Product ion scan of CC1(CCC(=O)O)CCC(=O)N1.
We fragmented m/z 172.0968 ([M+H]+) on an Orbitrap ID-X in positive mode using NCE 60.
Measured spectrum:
1) 41.038: 0.150 C3H5+
2) 44.013: 0.236 CH2NO+
3) 53.038: 0.201 C4H5+
4) 55.054: 0.687 C4H7+
5) 65.038: 0.101 C5H5+
6) 67.054: 0.339 C5H7+
7) 79.054: 0.839 C6H7+
8) 81.069: 1.000 C6H9+
9) 84.080: 0.372 C5H10N+
10) 91.054: 0.142 C7H7+
11) 95.049: 0.157 C6H7O+
12) 109.064: 0.251 C7H9O+
